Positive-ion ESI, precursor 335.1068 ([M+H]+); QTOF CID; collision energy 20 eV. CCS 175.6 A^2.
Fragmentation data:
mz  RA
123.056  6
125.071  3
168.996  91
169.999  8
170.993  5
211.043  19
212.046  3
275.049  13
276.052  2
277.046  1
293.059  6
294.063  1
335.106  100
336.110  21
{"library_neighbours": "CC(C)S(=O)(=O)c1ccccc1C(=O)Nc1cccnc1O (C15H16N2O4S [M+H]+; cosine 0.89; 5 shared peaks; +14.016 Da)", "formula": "C16H18N2O4S", "fragments": "293.059 C13H13N2O4S+; 275.049 C13H11N2O3S+; 211.043 C10H11O3S+; 168.996 C7H5O3S+; 123.056 C6H7N2O+", "neutral_losses": "C3H6 (propene) to 293.059", "smiles": "COc1ccc(NC(=O)c2ccccc2S(=O)(=O)C(C)C)cn1"}
